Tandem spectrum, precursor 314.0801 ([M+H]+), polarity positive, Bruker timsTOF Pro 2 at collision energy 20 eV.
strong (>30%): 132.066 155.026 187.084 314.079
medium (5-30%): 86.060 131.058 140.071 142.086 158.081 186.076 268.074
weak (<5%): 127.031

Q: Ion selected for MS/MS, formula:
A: C14H17ClNO5+
Q: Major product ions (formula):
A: 187.084 C8H13NO4+; 155.026 C8H8ClO+; 132.066 C5H10NO3+
Q: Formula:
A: C14H16ClNO5
Q: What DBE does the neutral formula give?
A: 7
Q: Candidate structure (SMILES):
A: C1COC(C(=O)O)CN1C(=O)C(C)Oc1ccc(Cl)cc1
Q: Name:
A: 4-[2-(4-chlorophenoxy)propanoyl]morpholine-2-carboxylic acid
